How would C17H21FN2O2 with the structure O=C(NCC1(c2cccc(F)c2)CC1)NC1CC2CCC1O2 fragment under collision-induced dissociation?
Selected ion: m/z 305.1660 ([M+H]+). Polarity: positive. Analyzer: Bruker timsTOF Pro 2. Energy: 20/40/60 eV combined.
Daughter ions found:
305.1664|9 [C17H22FN2O2+]  166.1031|8 [C10H13FN+]  114.0919|100 [C6H12NO+]  109.0453|12 [C7H6F+]  97.0652|17 [C6H9O+]  96.0812|11 [C6H10N+]  79.0547|22 [C6H7+]  77.0391|8 [C6H5+]
